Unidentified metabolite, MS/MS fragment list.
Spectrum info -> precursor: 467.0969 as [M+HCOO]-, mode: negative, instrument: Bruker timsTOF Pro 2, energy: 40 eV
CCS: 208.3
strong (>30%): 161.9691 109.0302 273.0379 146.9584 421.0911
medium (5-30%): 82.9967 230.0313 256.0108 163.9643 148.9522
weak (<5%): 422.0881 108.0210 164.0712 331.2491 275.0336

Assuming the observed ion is [M+HCOO]-, M is 467.0969 - 44.9982 = 422.0987 Da.
Got 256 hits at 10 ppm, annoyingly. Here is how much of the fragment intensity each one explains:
C12H20ClFN10S2 +0.1 ppm, 100%
C20H18N6OS2 +0.8 ppm, 100%
C19H22N2O5S2 +4.0 ppm, 100%
The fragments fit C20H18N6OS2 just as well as C19H22N2O5S2, but the true formula is C19H22N2O5S2 (+4.0 ppm, RDBE 10).
Fragments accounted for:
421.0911 C19H21N2O5S2-, loss of formic acid from the adduct (CH2O2)
256.0108 C10H10NO3S2-, loss of C10H13NO4
230.0313 C9H12NO2S2-, loss of C11H11NO5
161.9691 C4H4NO2S2-, loss of C16H19NO5
146.9584 C4H3O2S2-, loss of C16H20N2O5
109.0302 C6H5O2-, loss of C14H18N2O5S2
82.9967 C4H3S-, loss of C16H20N2O7S
Structure: C1(CNC(=O)C2CCN(S(=O)(=O)c3cccs3)CC2)COc2ccccc2O1 (C19H22N2O5S2).
